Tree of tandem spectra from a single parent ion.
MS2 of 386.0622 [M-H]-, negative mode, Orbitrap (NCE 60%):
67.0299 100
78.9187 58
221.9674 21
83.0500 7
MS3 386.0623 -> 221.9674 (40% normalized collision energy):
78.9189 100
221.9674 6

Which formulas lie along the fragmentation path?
C17H17BrN5O- -(C9H12N2O)-> C8H5BrN3-
{"formula": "C17H18BrN5O", "smiles": "c12cncc(Br)c1ccnc2NC1CC(Cn2ccnc2)CC1O", "name": "rac-(1R,2R)-2-[(5-bromo-2,7-naphthyridin-1-yl)amino]-4-[(1H-imidazol-1-yl)methyl]cyclopentan-1-ol"}
